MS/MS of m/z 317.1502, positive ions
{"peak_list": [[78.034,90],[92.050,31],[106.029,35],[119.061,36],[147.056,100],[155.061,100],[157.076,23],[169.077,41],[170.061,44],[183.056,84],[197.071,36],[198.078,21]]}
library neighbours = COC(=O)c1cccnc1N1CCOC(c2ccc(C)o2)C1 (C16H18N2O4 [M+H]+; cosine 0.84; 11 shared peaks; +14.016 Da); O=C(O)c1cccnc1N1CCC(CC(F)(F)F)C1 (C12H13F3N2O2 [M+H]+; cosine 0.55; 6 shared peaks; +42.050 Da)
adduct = [M+H]+
candidate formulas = C12H23F3N2O2S (-1.0 ppm), C11H26Cl2N4O2 (-1.1 ppm), C17H20N2O4 (+1.9 ppm), C13H27F2O2PS (-2.6 ppm); 46 CHNOPSFCl formulas within 10 ppm
formula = C17H20N2O4
smiles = CCOC(=O)c1cccnc1N1CCOC(c2ccc(C)o2)C1
name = ethyl 2-[2-(5-methylfuran-2-yl)morpholin-4-yl]pyridine-3-carboxylate
instrument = Bruker timsTOF Pro 2
collision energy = 60 eV
ccs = 171.8
